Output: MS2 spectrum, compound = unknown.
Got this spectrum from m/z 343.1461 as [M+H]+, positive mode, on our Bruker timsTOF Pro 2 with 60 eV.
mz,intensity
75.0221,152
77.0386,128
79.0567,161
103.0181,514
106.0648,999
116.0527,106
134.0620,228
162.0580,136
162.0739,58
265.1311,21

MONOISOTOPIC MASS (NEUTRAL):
342.1380
Which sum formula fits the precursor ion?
C19H20FN2O3+
Formula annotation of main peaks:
106.0648 C7H8N+; 103.0181 C7H3O+; 77.0386 C6H5+; 75.0221 C6H3+
What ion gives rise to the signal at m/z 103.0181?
C7H3O+
What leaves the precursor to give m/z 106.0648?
C12H12FNO3
List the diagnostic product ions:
77.0386 = phenyl
Give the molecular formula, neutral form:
C19H19FN2O3
IHD?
11
Key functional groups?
amide; alcohol; benzene ring; pyrrolidine; aryl fluoride
Elucidated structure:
CNC(=O)c1cccc(C(=O)N2CC(O)CC2c2ccc(F)cc2)c1
